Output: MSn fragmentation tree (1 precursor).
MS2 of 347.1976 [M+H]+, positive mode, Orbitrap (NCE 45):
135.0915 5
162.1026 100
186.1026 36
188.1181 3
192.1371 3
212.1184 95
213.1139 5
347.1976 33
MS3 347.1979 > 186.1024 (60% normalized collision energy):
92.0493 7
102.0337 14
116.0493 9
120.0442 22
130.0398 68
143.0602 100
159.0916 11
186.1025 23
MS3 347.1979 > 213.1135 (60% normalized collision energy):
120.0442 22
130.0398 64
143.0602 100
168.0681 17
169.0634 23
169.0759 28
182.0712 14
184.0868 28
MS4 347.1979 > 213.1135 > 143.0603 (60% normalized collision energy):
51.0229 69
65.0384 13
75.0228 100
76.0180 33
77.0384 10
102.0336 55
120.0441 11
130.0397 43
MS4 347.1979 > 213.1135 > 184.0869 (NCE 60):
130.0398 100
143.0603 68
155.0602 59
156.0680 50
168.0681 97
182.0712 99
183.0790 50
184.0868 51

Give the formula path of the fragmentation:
C20H23N6+ -(C9H11N3)-> C11H12N3+
C20H23N6+ -(C8H10N2)-> C12H13N4+ -(C3H6N2)-> C9H7N2+
C20H23N6+ -(C8H10N2)-> C12H13N4+ -(CH3N)-> C11H10N3+
1. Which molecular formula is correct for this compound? C20H22N6
2. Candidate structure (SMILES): Cc1nc2ccccc2nc1N1CCN(c2ncnc3c2CCC3)CC1
